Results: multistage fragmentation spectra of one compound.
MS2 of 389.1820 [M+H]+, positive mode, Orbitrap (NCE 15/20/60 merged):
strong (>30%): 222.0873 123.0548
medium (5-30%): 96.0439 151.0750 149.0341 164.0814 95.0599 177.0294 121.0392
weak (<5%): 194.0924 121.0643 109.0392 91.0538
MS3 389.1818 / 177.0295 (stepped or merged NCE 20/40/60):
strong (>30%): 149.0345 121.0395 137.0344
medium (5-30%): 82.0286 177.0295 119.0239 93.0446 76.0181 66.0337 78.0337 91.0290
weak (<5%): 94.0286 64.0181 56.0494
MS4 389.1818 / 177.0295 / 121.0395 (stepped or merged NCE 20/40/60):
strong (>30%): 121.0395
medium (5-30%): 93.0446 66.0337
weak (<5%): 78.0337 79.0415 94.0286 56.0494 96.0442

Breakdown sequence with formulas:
C19H25N4O5+, minus C11H20N2O2 gives C8H5N2O3+, minus C2O2 gives C6H5N2O+
Q: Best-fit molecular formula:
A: C19H24N4O5
Q: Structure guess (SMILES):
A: CCNC(=O)Nc1ccc(OCC(=O)NCc2cc(OC)cc(OC)c2)nc1
Q: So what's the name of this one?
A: N-[(3,5-DIMETHOXYPHENYL)METHYL]-2-({5-[(ETHYLCARBAMOYL)AMINO]PYRIDIN-2-YL}OXY)ACETAMIDE
